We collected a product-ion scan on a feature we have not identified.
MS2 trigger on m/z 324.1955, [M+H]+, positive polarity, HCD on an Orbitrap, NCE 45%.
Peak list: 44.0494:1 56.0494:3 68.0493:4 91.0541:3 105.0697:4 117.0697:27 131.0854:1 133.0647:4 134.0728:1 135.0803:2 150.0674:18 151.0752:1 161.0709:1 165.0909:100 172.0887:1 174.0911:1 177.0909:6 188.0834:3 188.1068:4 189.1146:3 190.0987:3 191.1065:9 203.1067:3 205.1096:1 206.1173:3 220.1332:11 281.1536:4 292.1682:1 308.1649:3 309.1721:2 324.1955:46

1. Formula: C21H25NO2
2. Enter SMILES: COc1cc2c(cc1OC)C1CC(c3ccccc3)CCN1CC2
